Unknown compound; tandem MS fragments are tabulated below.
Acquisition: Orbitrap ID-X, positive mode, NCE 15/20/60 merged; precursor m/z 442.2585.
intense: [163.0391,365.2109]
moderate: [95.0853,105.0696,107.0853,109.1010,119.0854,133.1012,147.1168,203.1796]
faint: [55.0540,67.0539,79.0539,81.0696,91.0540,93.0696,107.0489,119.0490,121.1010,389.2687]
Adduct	[M+NH4]+
Formula	C26H32O5
Class	Phenylpropanoids and polyketides > Coumarins and derivatives
Np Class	Shikimates and Phenylpropanoids / Coumarins / Simple coumarins
Name	Coumarin, 7-((decahydro-6-hydroxy-5,5,8a-trimethyl-2-methylene-1-naphthyl)methoxy)-, acetate
Smiles	C=C1CCC2C(C)(C)C(OC(C)=O)CCC2(C)C1COc1ccc2ccc(=O)oc2c1
Reported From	Ferula assa-foetida, Ferula loscosii, Ferula communis, Ferula sinaica and others
